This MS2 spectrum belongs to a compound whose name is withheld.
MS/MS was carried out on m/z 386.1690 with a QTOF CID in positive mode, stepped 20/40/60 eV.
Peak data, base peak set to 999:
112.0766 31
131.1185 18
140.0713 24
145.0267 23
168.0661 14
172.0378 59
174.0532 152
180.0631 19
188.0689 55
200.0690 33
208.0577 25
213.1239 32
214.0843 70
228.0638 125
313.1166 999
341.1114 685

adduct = [M+H]+
formula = C18H22F3N3O3
smiles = CCNC(=O)CN(CC)C(=O)C1CC(=O)N(c2cccc(C(F)(F)F)c2)C1
name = N-ethyl-2-(N-ethyl-1-{5-oxo-1-[3-(trifluoromethyl)phenyl]pyrrolidin-3-yl}formamido)acetamide
